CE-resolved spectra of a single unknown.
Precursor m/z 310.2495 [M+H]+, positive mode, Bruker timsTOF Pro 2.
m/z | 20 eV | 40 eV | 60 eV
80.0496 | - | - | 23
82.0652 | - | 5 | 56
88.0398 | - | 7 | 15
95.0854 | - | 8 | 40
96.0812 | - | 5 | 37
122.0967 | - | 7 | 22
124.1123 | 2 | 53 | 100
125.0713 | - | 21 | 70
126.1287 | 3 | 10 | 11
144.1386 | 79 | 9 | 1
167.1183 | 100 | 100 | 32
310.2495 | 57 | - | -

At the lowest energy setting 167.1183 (C9H15N2O+) is the base peak; at the highest, 124.1123 (C8H14N+) is.
fragments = 167.1183 C9H15N2O+, 144.1386 C8H18NO+, 126.1287 C8H16N+, 125.0713 C6H9N2O+, 124.1123 C8H14N+, 122.0967 C8H12N+, 96.0812 C6H10N+, 95.0854 C7H11+
formula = C17H31N3O2
smiles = C=CCN1CCC(NC(=O)N(C)CC2CCCCC2O)CC1
